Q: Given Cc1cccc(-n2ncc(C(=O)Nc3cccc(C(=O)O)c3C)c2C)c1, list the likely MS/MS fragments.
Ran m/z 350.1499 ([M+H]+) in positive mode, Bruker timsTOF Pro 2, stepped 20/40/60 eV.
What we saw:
91.055 13 C7H7+
132.081 12
173.108 9 C11H13N2+
199.087 100 C12H11N2O+
332.140 10 C20H18N3O2+
350.150 79 C20H20N3O3+
Collision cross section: 190.2
